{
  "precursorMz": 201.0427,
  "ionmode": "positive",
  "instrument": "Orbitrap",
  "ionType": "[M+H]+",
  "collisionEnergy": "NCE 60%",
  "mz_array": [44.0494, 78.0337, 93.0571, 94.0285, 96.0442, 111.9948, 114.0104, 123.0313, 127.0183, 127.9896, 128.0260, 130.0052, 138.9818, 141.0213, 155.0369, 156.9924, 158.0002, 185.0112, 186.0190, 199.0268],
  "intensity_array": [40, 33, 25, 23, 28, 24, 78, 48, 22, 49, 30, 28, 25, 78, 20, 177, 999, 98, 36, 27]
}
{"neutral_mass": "200.0353", "precursor_ion": "C8H10ClN2O2+", "fragments": "185.0112 C7H6ClN2O2+, 158.0002 C6H5ClNO2+, 156.9924 C6H4ClNO2+, 141.0213 C6H6ClN2+, 114.0104 C5H5ClN+", "formula": "C8H9ClN2O2", "rdbe": "5", "groups": "carboxylic acid; aniline nitrogen; pyridine; aryl chloride", "smiles": "CN(C)c1ncc(C(=O)O)cc1Cl"}
